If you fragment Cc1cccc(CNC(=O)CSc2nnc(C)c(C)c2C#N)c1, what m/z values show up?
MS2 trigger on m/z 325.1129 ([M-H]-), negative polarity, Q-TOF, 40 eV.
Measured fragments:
intense (above 30% of base peak): 132.0567 [C7H6N3-],164.0286 [C7H6N3S-],251.1306. moderate (5-30%): 81.9746 [C3NS-],117.0454 [C7H5N2-],134.0074 [C7H4NS-],135.0016 [C6H3N2S-],146.0595 [C9H8NO-],148.0519,163.0204,178.0455 [C8H8N3S-]. faint (below 5%): 91.0303.
CCS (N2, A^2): 175.5
